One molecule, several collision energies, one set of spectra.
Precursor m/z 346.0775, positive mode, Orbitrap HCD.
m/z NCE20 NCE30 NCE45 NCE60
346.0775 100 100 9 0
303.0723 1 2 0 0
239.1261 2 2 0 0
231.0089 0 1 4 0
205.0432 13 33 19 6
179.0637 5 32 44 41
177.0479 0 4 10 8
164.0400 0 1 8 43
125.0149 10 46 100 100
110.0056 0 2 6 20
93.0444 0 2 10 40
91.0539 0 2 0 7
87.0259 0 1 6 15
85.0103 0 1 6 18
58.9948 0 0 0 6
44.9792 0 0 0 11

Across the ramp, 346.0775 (C17H17ClN3OS+) is the base peak at the low end and 125.0149 (C7H6Cl+) at the high end.
ADDUCT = [M+H]+
FORMULA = C17H16ClN3OS
SMILES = c1cccn1-c1nc(CC)c(C(=O)NCc2ccccc2Cl)s1
